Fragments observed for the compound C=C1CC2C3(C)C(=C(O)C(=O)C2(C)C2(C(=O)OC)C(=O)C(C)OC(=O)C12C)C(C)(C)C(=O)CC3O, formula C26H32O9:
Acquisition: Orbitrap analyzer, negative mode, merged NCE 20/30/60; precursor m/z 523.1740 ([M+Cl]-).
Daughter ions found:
big peaks: 341.1732 / 367.1526 / 411.1435 / 487.1956 / 523.1729 | mid-size peaks: 171.0291 / 245.1181 / 281.1375 / 443.1696 / 455.1685
